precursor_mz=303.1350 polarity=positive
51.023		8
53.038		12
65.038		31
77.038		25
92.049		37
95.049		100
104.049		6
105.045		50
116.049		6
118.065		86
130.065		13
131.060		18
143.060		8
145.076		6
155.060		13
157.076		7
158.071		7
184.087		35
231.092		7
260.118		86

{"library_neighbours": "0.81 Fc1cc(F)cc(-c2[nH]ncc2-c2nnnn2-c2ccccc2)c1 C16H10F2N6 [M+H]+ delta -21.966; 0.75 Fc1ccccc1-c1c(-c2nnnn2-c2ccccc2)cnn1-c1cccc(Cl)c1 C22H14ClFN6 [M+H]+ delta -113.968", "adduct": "[M+H]+", "neutral_mass": "302.1280", "candidate_formulas": "C10H24Cl2N4O2 (+0.3 ppm), C17H14N6 (-0.9 ppm), C8H20ClFN6O3 (+2.6 ppm), C16H18N2O4 (+3.5 ppm), C14H15FN6O (-4.7 ppm); 20 CHNOPSFCl formulas within 5 ppm", "formula": "C17H14N6", "smiles": "Cc1c(-c2nnnn2-c2ccccc2)cnn1-c1ccccc1", "name": "5-(5-methyl-1-phenyl-1H-pyrazol-4-yl)-1-phenyl-1H-tetraazole", "instrument": "Orbitrap ID-X", "collision_energy": "NCE 60%"}
